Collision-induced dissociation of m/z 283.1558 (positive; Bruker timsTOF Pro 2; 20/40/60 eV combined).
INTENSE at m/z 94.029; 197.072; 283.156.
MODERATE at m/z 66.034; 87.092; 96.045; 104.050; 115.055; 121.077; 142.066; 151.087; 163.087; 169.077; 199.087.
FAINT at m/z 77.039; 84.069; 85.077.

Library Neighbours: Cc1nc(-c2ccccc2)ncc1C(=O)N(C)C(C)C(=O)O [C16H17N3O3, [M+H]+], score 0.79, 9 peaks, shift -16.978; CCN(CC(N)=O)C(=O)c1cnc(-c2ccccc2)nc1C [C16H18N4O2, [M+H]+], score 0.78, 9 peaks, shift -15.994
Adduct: [M+H]+
Formula: C16H18N4O
Fragments: 199.087 C12H11N2O+; 197.072 C12H9N2O+; 169.077 C11H9N2+; 96.045 C5H6NO+; 94.029 C5H4NO+; 87.092 C4H11N2+; 66.034 C4H4N+
Smiles: Cc1nc(-c2ccccc2)ncc1C(=O)N1CCNCC1
